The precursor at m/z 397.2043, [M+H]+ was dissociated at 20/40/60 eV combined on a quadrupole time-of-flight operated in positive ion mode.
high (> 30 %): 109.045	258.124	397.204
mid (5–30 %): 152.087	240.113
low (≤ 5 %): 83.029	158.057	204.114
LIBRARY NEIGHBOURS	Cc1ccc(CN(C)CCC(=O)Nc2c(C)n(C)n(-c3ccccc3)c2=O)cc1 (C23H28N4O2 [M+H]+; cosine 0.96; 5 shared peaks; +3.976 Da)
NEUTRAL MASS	396.1962
CANDIDATE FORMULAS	C10H28F3N8O3P (-1.0 ppm), C22H25FN4O2 (+2.2 ppm), C11H27F3N6O6 (+6.6 ppm), C12H29FN10S2 (-8.0 ppm), C14H24F4N8O (-9.8 ppm); 79 CHNOPSFCl formulas within 10 ppm
FORMULA	C22H25FN4O2
SMILES	Cc1c(NC(=O)CCN(C)Cc2ccc(F)cc2)c(=O)n(-c2ccccc2)n1C
